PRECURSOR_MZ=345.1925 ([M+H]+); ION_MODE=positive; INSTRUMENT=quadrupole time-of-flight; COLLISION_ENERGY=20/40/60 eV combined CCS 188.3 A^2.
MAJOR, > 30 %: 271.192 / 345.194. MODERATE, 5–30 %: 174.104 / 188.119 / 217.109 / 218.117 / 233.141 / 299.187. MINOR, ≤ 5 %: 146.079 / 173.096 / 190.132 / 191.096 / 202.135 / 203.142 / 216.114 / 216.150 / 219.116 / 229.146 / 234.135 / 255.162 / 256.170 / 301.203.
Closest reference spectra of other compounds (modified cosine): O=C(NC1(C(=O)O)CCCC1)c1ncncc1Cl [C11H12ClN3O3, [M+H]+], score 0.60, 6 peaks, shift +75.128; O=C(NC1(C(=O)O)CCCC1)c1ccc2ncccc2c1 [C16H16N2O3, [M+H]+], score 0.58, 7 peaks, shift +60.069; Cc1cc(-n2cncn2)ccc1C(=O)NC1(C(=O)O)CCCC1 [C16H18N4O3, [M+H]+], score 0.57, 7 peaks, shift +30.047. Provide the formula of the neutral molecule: C18H24N4O3. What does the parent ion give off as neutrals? CH2O2 (formic acid (or H2O + CO)) to 299.187. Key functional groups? carboxylic acid, amide, pyridine, pyrazole. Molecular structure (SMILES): n1(C)nc(C)c2c(C(=O)NC3(C(=O)O)CCCC3)cc(C(C)C)nc21.
